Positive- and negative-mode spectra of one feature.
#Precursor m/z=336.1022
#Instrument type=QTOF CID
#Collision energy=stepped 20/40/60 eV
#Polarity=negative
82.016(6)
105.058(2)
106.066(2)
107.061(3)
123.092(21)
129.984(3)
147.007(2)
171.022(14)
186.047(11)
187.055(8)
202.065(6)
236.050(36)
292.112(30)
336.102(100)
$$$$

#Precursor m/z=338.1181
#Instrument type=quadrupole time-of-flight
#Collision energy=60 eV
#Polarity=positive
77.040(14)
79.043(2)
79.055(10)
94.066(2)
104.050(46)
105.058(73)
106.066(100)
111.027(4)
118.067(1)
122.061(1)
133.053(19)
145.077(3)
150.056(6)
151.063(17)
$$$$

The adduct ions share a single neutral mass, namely 337.1095 from 336.1022 as [M-H]-; 337.1108 from 338.1181 as [M+H]+.
{"formula": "C15H19N3O4S", "fragments": "from the [M+H]+ precursor, 151.063 C8H9NO2+, 133.053 C8H7NO+, 106.066 C7H8N+, 105.058 C7H7N+, 104.050 C7H6N+", "smiles": "Cc1c(NS(=O)(=O)c2cn(CC(C)C)cn2)cccc1C(=O)O", "name": "2-methyl-3-[1-(2-methylpropyl)-1H-imidazole-4-sulfonamido]benzoic acid"}
